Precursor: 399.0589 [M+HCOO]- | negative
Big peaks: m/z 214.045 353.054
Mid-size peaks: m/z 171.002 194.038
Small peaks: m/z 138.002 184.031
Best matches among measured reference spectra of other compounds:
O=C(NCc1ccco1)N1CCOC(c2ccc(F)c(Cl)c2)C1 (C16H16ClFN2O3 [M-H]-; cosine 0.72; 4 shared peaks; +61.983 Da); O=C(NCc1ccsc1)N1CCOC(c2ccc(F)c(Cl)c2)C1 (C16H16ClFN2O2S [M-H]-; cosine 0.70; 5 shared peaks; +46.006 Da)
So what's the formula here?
C16H16ClFN2O2S
From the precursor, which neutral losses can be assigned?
CH2O2 (formic acid from the adduct) to 353.054
How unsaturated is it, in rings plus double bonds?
9
What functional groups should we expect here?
urea; benzene ring; morpholine; thiophene; aryl fluoride; aryl chloride
Enter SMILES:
O=C(NCc1cccs1)N1CCOC(c2ccc(F)c(Cl)c2)C1
Compound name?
2-(3-chloro-4-fluorophenyl)-N-[(thiophen-2-yl)methyl]morpholine-4-carboxamide
Which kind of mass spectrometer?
Bruker timsTOF Pro 2
Energy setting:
20 eV
CCS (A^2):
191.4
